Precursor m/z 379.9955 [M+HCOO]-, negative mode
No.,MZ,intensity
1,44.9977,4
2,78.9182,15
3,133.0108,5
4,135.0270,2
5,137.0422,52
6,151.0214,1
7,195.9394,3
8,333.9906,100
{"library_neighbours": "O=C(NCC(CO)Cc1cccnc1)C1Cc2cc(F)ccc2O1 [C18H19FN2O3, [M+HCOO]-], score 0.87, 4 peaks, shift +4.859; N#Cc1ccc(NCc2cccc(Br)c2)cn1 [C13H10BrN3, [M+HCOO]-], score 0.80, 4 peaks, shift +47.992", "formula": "C15H14BrNOS", "fragments": "333.9906 C15H13BrNOS-; 195.9394 C7H3BrNO-; 137.0422 C8H9S-; 133.0108 C8H5S-; 78.9182 Br-", "smiles": "O=C(Nc1ccc(Br)cc1)c1cc2c(s1)CCCC2", "instrument": "Orbitrap ID-X", "collision_energy": "merged NCE 15/20/60"}
